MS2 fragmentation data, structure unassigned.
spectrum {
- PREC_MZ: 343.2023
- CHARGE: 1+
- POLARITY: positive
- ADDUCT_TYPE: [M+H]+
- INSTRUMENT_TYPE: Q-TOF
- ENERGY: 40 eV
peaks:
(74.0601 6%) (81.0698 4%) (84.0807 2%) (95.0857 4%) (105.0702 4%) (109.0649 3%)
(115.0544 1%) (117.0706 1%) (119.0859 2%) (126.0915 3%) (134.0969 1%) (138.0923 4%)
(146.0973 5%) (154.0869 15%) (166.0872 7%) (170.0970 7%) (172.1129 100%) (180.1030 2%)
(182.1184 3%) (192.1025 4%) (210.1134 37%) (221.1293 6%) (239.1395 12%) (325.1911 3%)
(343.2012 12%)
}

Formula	C20H26N2O3
Name	2-[2-hydroxy-3-(1,2,3,4-tetrahydroisoquinolin-2-yl)propyl]-2-azaspiro[4.4]nonane-1,3-dione
Smiles	O=C1CC2(CCCC2)C(=O)N1CC(O)CN1CCc2ccccc2C1
